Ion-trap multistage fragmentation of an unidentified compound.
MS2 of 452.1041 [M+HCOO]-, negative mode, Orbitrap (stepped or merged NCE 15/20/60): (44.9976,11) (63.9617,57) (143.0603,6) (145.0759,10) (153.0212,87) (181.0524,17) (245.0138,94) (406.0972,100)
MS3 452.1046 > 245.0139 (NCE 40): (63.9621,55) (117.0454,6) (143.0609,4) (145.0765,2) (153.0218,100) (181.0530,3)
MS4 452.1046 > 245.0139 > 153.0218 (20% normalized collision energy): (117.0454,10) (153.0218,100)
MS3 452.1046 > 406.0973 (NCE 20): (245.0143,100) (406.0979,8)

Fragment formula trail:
C20H23ClN3O5S- -(CH2O2)-> C19H21ClN3O3S-
formula	C19H22ClN3O3S
smiles	O=C(NCCCc1ccccc1)Nc1ccc(Cl)c(N2CCCS2(=O)=O)c1
